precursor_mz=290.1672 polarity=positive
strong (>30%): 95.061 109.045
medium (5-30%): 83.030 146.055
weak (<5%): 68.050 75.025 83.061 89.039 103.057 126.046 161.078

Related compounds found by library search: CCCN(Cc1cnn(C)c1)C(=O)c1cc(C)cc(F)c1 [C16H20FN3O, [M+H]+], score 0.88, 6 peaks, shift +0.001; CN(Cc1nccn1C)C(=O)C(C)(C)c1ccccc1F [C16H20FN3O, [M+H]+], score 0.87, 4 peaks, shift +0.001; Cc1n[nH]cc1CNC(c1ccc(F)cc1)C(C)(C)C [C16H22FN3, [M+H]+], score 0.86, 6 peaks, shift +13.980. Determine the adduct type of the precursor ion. [M+H]+. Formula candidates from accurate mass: C16H20FN3O (+3.1 ppm), C15H25ClFNO (-3.3 ppm), C10H22F3N3O3 (-4.9 ppm), C11H20F5N3 (+7.6 ppm); 13 CHNOPSFCl formulas within 10 ppm. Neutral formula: C16H20FN3O. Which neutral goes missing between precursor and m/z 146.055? C6H14N3O. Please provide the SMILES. Cc1c[nH]c(CNC(=O)CC(C)Cc2cccc(F)c2)n1. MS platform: Bruker timsTOF Pro 2. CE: 60 eV. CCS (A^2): 163.1.
